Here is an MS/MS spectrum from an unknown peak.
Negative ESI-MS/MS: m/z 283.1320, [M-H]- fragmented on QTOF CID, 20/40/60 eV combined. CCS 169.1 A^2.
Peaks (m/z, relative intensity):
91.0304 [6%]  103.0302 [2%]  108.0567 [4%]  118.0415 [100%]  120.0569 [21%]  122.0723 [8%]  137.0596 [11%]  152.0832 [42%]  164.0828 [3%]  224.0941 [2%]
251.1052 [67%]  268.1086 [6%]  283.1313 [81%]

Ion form [M-H]-; neutral M computed as 283.1320 + 1.0073 = 284.1393.
Note: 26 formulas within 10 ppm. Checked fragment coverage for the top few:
C11H17FN6O2 -1.5 ppm, 75%
C14H16N6O +2.5 ppm, 100%
C12H21N4O2P -3.3 ppm, 72%
Best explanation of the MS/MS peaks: C14H16N6O (+2.5 ppm, RDBE 10).
Working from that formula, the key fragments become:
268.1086 C13H12N6O-, loss of a methyl radical (CH3)
251.1052 C13H11N6-, loss of methanol (CH4O)
152.0832 C7H10N3O-, loss of C7H5N3
122.0723 C6H8N3-, loss of C8H7N3O
120.0569 C6H6N3-, loss of C8H9N3O
118.0415 C6H4N3-, loss of C8H11N3O
108.0567 C5H6N3-, loss of C9H9N3O
91.0304 C5H3N2-, loss of C9H12N4O
The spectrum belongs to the C14H16N6O compound COC1CC(c2nc(C)n[nH]2)N(c2ccc(C#N)nc2)C1.
Without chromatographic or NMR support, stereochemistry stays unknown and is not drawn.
